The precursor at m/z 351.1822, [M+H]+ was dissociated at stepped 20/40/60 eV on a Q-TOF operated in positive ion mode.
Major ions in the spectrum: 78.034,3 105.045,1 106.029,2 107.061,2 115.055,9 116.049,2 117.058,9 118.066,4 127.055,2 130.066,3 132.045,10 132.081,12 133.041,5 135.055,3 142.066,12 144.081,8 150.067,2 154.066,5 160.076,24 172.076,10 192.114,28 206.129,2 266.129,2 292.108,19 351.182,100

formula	C20H22N4O2
precursor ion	C20H23N4O2+
fragments	292.108 C17H14N3O2+, 192.114 C10H14N3O+, 160.076 C10H10NO+, 142.066 C10H8N+, 132.081 C9H10N+
smiles	CCCNC(=O)c1ccc(N2CCC3(C2)C(=O)Nc2ccccc23)nc1
name	6-{2-oxo-1,2-dihydrospiro[indole-3,3'-pyrrolidin]-1'-yl}-N-propylpyridine-3-carboxamide
